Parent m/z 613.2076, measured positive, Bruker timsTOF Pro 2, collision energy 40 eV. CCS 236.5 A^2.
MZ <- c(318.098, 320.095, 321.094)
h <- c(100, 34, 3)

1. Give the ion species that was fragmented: [2M+Na]+
2. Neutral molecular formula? C14H18ClN3O2
